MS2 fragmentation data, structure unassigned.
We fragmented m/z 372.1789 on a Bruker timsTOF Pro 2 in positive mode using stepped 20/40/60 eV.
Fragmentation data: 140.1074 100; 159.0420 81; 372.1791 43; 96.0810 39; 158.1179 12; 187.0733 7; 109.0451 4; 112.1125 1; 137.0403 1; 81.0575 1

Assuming [M+H]+, subtracting the adduct gives 372.1789 - 1.0073 = 371.1716 Da for the neutral.
Of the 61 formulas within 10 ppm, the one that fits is C19H24F3NO3 (+2.1 ppm, RDBE 7).
With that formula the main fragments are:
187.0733 C10H10F3+, loss of C9H15NO3
159.0420 C8H6F3+, loss of C11H19NO3
158.1179 C8H16NO2+, loss of C11H9F3O
140.1074 C8H14NO+, loss of C11H11F3O2
109.0451 C7H6F+, loss of C12H19F2NO3
96.0810 C6H10N+, loss of C13H15F3O3
Substructure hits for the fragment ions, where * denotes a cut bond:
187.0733 *C(C)Cc1cccc(C(F)(F)F)c1
159.0420 *Cc1cccc(C(F)(F)F)c1
158.1179 *N1CCCC(CCC(=O)O)C1
96.0810 *CC1CCCN(*)C1
Record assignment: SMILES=CC(Cc1cccc(C(F)(F)F)c1)C(=O)N1CCCC(CCC(=O)O)C1; formula=C19H24F3NO3
WARNING: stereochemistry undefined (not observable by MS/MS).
